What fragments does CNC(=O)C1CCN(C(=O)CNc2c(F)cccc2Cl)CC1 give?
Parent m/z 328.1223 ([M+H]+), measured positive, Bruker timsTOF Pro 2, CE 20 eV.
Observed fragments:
112.076 = 161 (C6H10NO+)
143.119 = 999 (C7H15N2O+)
158.017 = 311 (C7H6ClFN+)
328.123 = 538 (C15H20ClFN3O2+)
